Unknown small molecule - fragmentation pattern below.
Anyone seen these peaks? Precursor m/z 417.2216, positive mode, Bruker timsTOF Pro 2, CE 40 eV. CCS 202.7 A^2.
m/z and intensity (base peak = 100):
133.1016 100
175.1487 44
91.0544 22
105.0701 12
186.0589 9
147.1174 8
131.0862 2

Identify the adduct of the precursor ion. [M+H]+
Monoisotopic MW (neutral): 416.2134
Formula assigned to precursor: C23H33N2O3S+
Identify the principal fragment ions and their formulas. 175.1487 C13H19+, 133.1016 C10H13+, 91.0544 C7H7+
Peak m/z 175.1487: C13H19+
What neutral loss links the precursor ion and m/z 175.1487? C10H14N2O3S
Characteristic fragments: 91.0544 = benzyl/tropylium
Molecular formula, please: C23H32N2O3S
How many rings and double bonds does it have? 9
Notes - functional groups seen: amide, sulfone, secondary amine, benzene ring
Which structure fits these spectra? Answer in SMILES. Cc1ccc(S(C)(=O)=O)cc1NC(=O)CNC(c1ccc(C(C)C)cc1)C(C)C
